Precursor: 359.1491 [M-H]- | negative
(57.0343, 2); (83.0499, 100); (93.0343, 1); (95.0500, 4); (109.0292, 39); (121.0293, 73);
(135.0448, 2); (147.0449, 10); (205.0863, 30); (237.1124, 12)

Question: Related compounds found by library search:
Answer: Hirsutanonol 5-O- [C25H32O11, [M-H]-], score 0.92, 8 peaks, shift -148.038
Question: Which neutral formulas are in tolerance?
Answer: C14H25FN6S2 (-0.7 ppm), C20H24O6 (-2.5 ppm), C11H26FN4O6P (-2.8 ppm), C21H28OS2 (-4.9 ppm); 39 CHNOPSFCl formulas within 5 ppm
Question: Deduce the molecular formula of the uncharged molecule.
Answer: C20H24O6
Question: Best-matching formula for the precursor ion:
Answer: C20H23O6-
Question: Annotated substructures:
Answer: ketone, phenol, methoxy, benzene ring
Question: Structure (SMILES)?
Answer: COC(CCC(=O)CCc1ccc(O)c(O)c1)Cc1ccc(O)c(O)c1
Question: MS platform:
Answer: Orbitrap ID-X
Question: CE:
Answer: NCE 45
